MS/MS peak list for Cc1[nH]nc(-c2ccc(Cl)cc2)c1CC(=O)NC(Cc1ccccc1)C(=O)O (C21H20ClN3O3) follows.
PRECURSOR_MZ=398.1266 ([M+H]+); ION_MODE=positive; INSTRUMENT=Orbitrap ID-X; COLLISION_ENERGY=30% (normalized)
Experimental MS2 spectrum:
(120.0803, 0.227) C8H10N+
(166.0858, 0.084) C9H12NO2+
(205.0522, 1.000) C11H10ClN2+
(221.1069, 0.139)
(233.0471, 0.332) C12H10ClN2O+
(251.0577, 0.027)
(398.1261, 0.053) C21H21ClN3O3+
